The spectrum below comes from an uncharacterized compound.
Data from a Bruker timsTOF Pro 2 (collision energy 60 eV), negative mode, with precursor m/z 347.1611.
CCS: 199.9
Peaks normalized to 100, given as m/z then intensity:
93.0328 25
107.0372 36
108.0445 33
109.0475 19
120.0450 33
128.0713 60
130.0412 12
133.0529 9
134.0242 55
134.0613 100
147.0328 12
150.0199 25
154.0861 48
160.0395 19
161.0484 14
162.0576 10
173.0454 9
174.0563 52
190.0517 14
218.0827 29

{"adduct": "[M-H]-", "formula": "C18H24N2O5", "smiles": "CC(C(=O)Nc1ccc2c(c1)OCCCO2)N1CCC(C(=O)O)CC1", "name": "1-{1-[(3,4-dihydro-2H-1,5-benzodioxepin-7-yl)carbamoyl]ethyl}piperidine-4-carboxylic acid"}
